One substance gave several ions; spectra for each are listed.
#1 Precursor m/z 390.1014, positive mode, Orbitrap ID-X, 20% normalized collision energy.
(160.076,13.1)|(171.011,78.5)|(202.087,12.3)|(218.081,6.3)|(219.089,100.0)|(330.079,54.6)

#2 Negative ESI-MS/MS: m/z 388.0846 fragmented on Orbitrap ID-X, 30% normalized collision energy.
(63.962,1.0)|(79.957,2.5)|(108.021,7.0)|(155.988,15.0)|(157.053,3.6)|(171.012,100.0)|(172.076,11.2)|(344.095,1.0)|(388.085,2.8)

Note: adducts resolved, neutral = 389.0941 from 390.1014 as [M+H]+, 389.0919 from 388.0846 as [M-H]-.
{"formula": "C19H19NO6S", "fragments": "from the [M-H]- precursor, 172.076 C11H10NO-; 171.012 C7H7O3S-; 155.988 C6H4O3S-", "smiles": "COc1ccc(S(=O)(=O)n2cc(CCC(=O)O)c3cc(OC)ccc32)cc1", "name": "Indeglitazar"}
